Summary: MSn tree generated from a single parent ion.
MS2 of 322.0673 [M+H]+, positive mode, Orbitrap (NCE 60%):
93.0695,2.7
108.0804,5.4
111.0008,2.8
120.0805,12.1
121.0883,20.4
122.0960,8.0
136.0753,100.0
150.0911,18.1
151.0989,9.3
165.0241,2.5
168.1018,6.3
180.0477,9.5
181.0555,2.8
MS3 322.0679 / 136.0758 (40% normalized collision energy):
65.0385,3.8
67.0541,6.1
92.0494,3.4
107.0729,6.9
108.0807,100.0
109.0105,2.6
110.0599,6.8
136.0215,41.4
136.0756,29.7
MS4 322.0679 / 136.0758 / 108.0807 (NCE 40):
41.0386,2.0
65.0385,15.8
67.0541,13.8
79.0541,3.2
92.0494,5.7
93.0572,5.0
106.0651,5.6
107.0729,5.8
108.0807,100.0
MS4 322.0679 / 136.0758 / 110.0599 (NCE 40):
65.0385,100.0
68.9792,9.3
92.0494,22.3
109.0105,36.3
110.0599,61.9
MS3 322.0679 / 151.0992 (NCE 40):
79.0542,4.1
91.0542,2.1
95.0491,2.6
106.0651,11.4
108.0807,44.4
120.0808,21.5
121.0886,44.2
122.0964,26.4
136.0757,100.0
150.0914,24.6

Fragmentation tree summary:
C14H16N3O2S2+, minus C6H6N2OS2 gives C8H10NO+, minus CO gives C7H10N+
C14H16N3O2S2+, minus C6H6N2OS2 gives C8H10NO+, minus C2H2 gives C6H8NO+
C14H16N3O2S2+, minus C5H3N2OS2 gives C9H13NO+
Q: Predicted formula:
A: C14H15N3O2S2
Q: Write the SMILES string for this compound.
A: COc1c(C)cnc(C[S+]([O-])c2nc3sccc3[nH]2)c1C
